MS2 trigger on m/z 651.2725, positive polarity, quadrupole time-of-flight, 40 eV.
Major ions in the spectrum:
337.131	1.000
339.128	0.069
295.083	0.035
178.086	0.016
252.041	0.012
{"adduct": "[2M+Na]+", "neutral_mass": "314.1413", "formula": "C13H22N4O3S", "precursor_ion": "C26H44N8NaO6S2+", "smiles": "C1CCCCN1C(=O)C(C)S(=O)(=O)c1nncn1C(C)C"}
